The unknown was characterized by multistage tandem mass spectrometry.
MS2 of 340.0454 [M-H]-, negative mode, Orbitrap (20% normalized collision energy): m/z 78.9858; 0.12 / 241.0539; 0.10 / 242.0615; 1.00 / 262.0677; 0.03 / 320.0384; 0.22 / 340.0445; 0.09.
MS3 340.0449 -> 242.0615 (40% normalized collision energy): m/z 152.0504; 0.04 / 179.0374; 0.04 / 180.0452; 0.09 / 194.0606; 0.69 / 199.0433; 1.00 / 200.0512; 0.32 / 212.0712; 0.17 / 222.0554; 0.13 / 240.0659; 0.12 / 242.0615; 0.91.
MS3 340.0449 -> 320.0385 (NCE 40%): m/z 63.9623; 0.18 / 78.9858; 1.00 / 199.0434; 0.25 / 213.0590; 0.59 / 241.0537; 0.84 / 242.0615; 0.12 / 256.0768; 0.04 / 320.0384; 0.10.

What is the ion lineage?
C15H12F2NO4S- -(CH3FO2S)-> C14H9FNO2-
C15H12F2NO4S- -(FH)-> C15H11FNO4S-
formula: C15H13F2NO4S
smiles: CC(=O)c1ccc(NS(C)(=O)=O)c(Oc2ccc(F)cc2F)c1
